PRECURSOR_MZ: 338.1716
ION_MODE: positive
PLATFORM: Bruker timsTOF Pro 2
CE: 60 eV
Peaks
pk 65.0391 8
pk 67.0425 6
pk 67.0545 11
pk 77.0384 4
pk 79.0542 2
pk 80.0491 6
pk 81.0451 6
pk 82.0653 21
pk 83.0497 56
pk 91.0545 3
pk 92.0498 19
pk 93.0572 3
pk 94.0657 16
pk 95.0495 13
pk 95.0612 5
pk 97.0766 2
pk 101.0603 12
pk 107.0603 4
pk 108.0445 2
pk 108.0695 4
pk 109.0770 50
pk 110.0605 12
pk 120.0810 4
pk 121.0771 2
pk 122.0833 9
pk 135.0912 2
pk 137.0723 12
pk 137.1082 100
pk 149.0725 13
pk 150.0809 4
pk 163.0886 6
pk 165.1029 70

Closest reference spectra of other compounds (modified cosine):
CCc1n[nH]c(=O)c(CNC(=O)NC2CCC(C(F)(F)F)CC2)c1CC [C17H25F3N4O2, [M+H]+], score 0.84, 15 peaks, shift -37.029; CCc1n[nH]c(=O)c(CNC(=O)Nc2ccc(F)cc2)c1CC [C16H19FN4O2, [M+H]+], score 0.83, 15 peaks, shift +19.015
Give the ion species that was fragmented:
[M+H]+
Identify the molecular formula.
C16H23N3O5
Assign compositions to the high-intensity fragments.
165.1029 C9H13N2O+, 149.0725 C8H9N2O+, 137.1082 C8H13N2+, 109.0770 C6H9N2+, 94.0657 C6H8N+, 92.0498 C6H6N+, 83.0497 C5H7O+, 82.0653 C5H8N+
Structure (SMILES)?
CCc1n[nH]c(=O)c(CNC(=O)C2CC(C)C(C(=O)O)O2)c1CC
